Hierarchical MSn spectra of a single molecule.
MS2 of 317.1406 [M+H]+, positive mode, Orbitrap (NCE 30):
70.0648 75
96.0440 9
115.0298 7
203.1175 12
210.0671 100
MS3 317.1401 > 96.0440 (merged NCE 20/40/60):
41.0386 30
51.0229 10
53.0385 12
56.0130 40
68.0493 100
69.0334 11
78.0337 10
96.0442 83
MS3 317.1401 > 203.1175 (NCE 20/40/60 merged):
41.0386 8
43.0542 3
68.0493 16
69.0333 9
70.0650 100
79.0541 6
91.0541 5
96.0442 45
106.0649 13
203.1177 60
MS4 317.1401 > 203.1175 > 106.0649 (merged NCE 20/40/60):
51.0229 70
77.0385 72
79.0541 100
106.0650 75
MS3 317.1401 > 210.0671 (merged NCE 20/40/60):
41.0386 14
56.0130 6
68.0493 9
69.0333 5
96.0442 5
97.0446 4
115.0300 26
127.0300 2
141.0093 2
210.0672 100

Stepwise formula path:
C16H18FN4O2+ -(C11H12FN3O)-> C5H6NO+
C16H18FN4O2+ -(C4H3FN2O)-> C12H15N2O+ -(C5H7NO)-> C7H8N+
C16H18FN4O2+ -(C7H9N)-> C9H9FN3O2+
Question: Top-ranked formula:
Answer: C16H17FN4O2
Question: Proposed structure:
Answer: Cc1ccc(NC(=O)N2CCC(Oc3ncc(F)cn3)C2)cc1
